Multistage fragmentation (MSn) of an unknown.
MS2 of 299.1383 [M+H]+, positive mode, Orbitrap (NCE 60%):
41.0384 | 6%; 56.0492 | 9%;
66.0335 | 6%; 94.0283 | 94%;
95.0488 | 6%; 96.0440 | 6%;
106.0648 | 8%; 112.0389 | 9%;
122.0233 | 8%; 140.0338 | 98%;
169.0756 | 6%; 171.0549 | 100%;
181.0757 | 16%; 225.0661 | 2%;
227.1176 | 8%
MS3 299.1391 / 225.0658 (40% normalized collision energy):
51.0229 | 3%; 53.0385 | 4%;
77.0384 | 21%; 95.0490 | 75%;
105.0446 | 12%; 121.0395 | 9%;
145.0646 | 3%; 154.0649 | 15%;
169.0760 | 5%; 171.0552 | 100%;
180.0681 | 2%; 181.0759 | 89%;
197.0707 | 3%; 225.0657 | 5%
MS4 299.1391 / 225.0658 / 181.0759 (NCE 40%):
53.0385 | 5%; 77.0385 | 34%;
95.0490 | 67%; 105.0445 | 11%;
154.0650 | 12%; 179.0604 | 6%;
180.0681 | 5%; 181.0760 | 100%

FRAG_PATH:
C17H19N2O3+, minus C4H10O gives C13H9N2O2+, minus CO2 gives C12H9N2+
1. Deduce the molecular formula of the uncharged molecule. C17H18N2O3
2. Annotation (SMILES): CCCCN(C(=O)c1cccc(C(=O)O)n1)c1ccccc1
